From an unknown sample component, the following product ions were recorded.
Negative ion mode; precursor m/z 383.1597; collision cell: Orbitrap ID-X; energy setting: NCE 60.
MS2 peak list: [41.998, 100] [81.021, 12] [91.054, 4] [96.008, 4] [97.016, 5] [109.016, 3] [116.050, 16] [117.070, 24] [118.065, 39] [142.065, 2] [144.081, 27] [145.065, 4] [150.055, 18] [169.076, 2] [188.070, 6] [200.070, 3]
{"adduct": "[M-H]-", "formula": "C21H24N2O5", "smiles": "COC(=O)C(Cc1ccccc1)NC(=O)CCNC(=O)c1cccc(OC)c1"}
